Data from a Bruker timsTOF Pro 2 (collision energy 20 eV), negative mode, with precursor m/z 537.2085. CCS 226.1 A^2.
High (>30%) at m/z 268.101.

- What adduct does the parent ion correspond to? [2M-H]-
- Candidate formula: C13H19NO3S
